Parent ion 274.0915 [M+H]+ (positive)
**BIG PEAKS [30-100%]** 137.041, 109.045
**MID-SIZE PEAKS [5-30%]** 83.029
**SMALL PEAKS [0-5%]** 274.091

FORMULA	C12H16FNO3S
PRECURSOR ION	C12H17FNO3S+
FRAGMENTS	137.041 C8H6FO+; 109.045 C7H6F+
SMILES	C(CNC(=O)c1cc(C)ccc1F)S(=O)(=O)CC
INSTRUMENT	Bruker timsTOF Pro 2
COLLISION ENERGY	20/40/60 eV combined
CCS	156.6
